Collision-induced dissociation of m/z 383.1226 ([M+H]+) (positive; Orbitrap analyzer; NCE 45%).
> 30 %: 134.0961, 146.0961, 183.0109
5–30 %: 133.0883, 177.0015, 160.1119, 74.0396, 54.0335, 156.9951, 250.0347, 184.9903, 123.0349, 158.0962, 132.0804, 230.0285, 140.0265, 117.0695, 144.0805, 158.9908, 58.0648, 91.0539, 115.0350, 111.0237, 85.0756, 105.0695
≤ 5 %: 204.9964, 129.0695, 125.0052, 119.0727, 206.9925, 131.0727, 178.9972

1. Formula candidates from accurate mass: C13H20F6N2O2S (+0.9 ppm), C29H15F (-1.2 ppm), C18H20F2N2O3S (-2.5 ppm), C16H20ClFN6S (+2.8 ppm), C16H14N8O4 (+4.0 ppm); 75 CHNOPSFCl formulas within 5 ppm
2. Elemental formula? C18H20F2N2O3S
3. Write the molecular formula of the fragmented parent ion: C18H21F2N2O3S+
4. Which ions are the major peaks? 183.0109 C8H7O3S+; 160.1119 C11H14N+; 146.0961 C10H12N+; 134.0961 C9H12N+; 133.0883 C9H11N+
5. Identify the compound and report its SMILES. CN1CCN(S(=O)(=O)c2ccccc2OC(F)F)C(c2ccccc2)C1
